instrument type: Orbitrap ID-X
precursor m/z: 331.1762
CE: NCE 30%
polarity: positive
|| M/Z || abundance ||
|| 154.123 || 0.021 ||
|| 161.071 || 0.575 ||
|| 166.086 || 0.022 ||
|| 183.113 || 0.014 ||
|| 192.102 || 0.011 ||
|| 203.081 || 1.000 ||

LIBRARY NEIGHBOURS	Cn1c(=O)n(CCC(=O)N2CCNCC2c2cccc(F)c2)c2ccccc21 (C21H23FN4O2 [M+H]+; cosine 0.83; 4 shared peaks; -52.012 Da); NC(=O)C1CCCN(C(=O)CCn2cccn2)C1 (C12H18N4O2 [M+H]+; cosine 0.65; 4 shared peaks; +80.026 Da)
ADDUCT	[M+H]+
FORMULA	C17H22N4O3
SMILES	Cn1c(=O)n(CCC(=O)N2CCCC(C(N)=O)C2)c2ccccc21
